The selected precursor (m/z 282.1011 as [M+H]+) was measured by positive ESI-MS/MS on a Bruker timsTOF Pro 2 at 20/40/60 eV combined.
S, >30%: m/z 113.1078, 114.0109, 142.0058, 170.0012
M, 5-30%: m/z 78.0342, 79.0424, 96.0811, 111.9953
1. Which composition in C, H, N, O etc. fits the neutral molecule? C13H16ClN3O2
2. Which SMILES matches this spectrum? CC(C)CCc1noc(Cn2ccc(Cl)cc2=O)n1
